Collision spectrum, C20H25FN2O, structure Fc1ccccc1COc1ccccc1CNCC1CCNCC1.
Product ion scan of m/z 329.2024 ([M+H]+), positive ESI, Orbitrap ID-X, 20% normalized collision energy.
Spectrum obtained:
98.0963|100 [C6H12N+]
109.0447|9 [C7H6F+]
215.0867|25 [C14H12FO+]
329.2023|22 [C20H26FN2O+]
